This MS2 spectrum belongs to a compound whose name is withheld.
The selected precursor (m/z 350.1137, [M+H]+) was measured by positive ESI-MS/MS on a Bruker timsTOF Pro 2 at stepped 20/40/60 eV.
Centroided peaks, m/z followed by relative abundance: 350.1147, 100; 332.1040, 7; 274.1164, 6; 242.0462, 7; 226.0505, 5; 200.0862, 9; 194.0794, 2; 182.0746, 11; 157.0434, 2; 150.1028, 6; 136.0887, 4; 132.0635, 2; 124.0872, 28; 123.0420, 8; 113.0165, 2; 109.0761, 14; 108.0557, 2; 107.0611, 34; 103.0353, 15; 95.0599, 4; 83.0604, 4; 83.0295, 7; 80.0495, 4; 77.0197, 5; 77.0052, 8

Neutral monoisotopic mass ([M+H]+): 350.1137 - 1.0073 = 349.1064 Da
Formula: C14H18F3N3O2S, -2.2 ppm, RDBE 6 (one of 89 candidates at 10 ppm).
Main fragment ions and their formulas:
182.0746 C8H12N3S+, loss of C6H7F3O2
124.0872 C6H10N3+, loss of C8H9F3O2S
123.0420 C5H6F3+, loss of C9H13N3O2S
109.0761 C6H9N2+, loss of C8H10F3NO2S
103.0353 C5H5F2+, loss of C9H14FN3O2S
83.0295 C5H4F+, loss of C9H15F2N3O2S
77.0052 C2H5OS+, loss of C12H14F3N3O
Suggested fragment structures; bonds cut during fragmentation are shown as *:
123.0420 *CC1(C(F)(F)F)CC1
109.0761 *CC(*)c1cnn(C)c1
Result: 3-(1-methyl-1H-pyrazol-4-yl)-4-{2-[1-(trifluoromethyl)cyclopropyl]acetyl}-1lambda4-thiomorpholin-1-one | C14H18F3N3O2S | Cn1cc(C2CS(=O)CCN2C(=O)CC2(C(F)(F)F)CC2)cn1
